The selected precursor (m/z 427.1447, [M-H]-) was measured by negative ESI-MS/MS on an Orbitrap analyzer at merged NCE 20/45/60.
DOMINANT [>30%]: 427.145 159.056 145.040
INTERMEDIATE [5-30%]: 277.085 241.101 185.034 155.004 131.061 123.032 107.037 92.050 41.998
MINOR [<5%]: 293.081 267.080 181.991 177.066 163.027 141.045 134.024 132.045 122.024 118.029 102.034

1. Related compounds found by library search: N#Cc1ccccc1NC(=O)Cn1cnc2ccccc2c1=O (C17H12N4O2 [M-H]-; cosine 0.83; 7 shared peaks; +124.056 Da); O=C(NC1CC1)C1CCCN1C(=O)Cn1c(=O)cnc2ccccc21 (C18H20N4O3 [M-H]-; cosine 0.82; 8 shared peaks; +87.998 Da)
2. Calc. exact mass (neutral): 428.1518
3. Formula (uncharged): C21H24N4O4S
4. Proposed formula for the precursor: C21H23N4O4S-
5. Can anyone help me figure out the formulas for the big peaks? 241.101 C11H17N2O2S-; 131.061 C8H7N2-; 102.034 C7H4N-; 92.050 C6H6N-; 41.998 CNO-
6. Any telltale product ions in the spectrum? 41.998 = cyanate
7. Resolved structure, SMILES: CCCCN(C)S(=O)(=O)c1ccc(NC(=O)Cn2cnc3ccccc3c2=O)cc1
